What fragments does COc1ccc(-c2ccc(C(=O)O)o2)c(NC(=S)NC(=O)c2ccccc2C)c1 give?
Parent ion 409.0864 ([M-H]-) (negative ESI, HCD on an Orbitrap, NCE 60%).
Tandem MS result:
215.0030	100
187.0082	93
57.9750	57
41.9979	52	CNO-
198.0419	14
134.0601	10
186.0004	7
213.9952	4
197.0340	3
183.0311	3
169.0393	2
170.0473	2
